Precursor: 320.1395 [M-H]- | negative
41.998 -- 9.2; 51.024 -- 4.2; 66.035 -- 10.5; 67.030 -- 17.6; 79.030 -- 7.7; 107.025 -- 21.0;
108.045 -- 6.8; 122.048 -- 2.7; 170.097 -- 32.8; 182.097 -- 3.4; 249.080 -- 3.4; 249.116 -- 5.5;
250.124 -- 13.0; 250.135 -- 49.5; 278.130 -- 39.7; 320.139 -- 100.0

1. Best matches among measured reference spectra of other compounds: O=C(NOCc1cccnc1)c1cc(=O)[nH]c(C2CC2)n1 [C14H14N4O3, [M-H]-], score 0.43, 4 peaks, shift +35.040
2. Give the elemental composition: C19H19N3O2
3. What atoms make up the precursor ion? C19H18N3O2-
4. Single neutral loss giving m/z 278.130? C2H2O
5. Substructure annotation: amide; benzene ring; pyridine; furan
6. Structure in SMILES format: CCCc1cc(C(=O)NN=Cc2ccc(C)o2)c2ccccc2n1
7. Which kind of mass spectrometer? Orbitrap ID-X, MSn scans merged into one pseudo-MS2
8. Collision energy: merged NCE 20/40/45/60
